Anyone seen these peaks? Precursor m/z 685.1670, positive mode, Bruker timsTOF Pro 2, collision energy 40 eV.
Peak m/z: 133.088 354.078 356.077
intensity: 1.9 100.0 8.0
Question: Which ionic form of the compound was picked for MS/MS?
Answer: [2M+Na]+
Question: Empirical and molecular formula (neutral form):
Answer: C17H17NO4S
Question: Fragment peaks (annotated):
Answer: 354.078 C17H17NNaO4S+
Question: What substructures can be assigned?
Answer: aniline nitrogen, sulfonamide, benzene ring
Question: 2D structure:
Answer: C=CCN(c1ccccc1)S(=O)(=O)c1ccc2c(c1)OCCO2
